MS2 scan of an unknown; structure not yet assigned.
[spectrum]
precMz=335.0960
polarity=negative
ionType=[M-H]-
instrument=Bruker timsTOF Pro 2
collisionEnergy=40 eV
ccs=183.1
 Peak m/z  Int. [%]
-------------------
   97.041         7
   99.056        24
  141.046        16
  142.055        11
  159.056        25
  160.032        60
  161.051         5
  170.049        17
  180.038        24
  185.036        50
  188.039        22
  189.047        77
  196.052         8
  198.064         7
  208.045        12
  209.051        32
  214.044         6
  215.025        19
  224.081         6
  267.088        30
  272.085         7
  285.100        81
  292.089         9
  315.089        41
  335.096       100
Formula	C15H14F2N4O3
Smiles	O=C1CN(C(=O)c2c[nH]nc2-c2cccc(OC(F)F)c2)CCN1
Name	4-{3-[3-(difluoromethoxy)phenyl]-1H-pyrazole-4-carbonyl}piperazin-2-one
